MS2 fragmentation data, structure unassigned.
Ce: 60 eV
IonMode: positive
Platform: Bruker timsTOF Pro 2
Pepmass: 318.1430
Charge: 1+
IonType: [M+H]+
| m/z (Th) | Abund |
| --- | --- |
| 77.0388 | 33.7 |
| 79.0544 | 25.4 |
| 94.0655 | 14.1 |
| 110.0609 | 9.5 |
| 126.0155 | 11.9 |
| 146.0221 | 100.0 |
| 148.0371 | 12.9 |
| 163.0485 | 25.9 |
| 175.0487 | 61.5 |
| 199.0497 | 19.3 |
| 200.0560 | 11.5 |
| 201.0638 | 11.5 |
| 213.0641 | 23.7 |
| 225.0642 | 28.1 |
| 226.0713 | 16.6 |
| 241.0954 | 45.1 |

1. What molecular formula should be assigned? C14H18F3N3O2
2. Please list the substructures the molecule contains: amide; alcohol; pyridine; piperidine; trifluoromethyl
3. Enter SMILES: CNC(=O)CC1(O)CCCN(c2ccc(C(F)(F)F)cn2)C1
